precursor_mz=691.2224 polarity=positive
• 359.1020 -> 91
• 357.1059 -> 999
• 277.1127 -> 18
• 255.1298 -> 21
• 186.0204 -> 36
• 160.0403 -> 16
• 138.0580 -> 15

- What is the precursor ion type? [2M+Na]+
- Elemental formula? C14H20F2N2O3S
- Hydrogen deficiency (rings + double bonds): 5
- Elucidated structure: N(CCCS(C)(=O)=O)C(=O)NC(CC)c1cc(F)ccc1F
- Which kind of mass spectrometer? Bruker timsTOF Pro 2
- Energy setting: 60 eV
- Collision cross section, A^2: 244.1
